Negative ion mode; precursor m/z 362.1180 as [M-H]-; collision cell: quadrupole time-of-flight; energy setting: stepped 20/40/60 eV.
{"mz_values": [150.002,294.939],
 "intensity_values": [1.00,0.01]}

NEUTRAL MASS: 363.1253
FORMULA: C17H21N3O4S
RDBE: 9
SMILES: COC(=O)N1CCC(C(C)NC(=O)c2cnc(-c3ccco3)s2)CC1
NAME: methyl 4-(1-{[2-(furan-2-yl)-1,3-thiazol-5-yl]formamido}ethyl)piperidine-1-carboxylate
